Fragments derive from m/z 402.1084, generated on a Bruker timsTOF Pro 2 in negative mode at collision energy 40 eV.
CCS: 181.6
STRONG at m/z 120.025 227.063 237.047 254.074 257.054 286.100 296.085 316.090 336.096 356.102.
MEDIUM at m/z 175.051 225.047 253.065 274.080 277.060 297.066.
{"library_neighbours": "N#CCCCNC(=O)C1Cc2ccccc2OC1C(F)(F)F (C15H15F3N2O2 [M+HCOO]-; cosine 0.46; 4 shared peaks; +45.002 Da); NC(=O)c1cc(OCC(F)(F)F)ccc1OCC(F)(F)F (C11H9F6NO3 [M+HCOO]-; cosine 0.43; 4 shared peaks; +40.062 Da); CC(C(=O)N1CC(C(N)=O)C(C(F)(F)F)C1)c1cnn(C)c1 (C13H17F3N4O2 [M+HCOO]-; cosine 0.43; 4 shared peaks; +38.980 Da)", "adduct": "[M+HCOO]-", "candidate_formulas": "C16H15F4N3O2 (+0.4 ppm), C15H26Cl2FNOS (+1.6 ppm), C12H23NO9S (+2.4 ppm), C13H16FN5O6 (+4.9 ppm), C8H20ClF4N7S (-6.6 ppm); 89 CHNOPSFCl formulas within 10 ppm", "formula": "C16H15F4N3O2", "fragments": "336.096 C16H13F3N3O2-; 316.090 C16H12F2N3O2-; 286.100 C15H13FN3O2-; 254.074 C14H9FN3O-; 227.063 C13H8FN2O-", "smiles": "CC(=O)NC1CCC(C(F)(F)F)N(C(=O)c2ccc(F)c(C#N)c2)C1", "name": "N-[1-(3-cyano-4-fluorobenzoyl)-6-(trifluoromethyl)piperidin-3-yl]acetamide"}
